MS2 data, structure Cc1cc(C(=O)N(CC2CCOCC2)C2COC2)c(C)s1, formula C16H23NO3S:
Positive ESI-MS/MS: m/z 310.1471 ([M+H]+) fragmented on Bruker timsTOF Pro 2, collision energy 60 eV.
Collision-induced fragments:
67.055 14 C5H7+
70.995 8
77.039 30
78.047 16
79.055 8 C6H7+
111.027 61 C6H7S+
138.038 12 C7H8NS+
139.022 100 C7H7OS+
